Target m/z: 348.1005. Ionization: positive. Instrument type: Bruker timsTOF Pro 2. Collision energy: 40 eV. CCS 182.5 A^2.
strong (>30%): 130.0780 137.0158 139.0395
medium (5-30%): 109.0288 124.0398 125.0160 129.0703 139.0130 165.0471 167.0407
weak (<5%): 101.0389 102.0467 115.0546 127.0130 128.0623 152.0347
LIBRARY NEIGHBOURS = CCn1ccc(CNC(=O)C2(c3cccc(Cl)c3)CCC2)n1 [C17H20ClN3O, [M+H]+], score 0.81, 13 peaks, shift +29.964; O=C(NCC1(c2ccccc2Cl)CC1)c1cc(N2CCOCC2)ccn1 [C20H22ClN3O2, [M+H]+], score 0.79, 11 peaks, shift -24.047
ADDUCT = [M+H]+
FORMULA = C18H18ClNO4
DIAGNOSTIC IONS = 125.0160 = chlorobenzyl
GROUPS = ester; amide; methoxy; benzene ring; furan; aryl chloride
SMILES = COC(=O)Cc1occc1C(=O)NC1(c2ccc(Cl)cc2)CCC1
